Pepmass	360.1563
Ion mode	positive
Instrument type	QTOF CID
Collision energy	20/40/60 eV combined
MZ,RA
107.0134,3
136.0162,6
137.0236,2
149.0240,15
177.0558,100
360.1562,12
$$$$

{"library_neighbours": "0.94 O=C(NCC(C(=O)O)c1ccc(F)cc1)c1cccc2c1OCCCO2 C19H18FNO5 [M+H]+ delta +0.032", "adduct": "[M+H]+", "neutral_mass": "359.1481", "formula": "C18H21N3O5", "fragments": "177.0558 C10H9O3+, 149.0240 C8H5O3+, 107.0134 C6H3O2+", "smiles": "Cn1cc(OC2COCC2NC(=O)c2cccc3c2OCCCO3)cn1"}
